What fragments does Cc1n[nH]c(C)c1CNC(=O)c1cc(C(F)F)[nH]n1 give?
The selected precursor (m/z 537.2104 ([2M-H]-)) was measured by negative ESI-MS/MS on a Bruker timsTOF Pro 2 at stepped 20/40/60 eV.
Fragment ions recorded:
117.0266 <7>
140.0266 <5>
160.0319 <22>
248.0954 <2>
268.1013 <100>
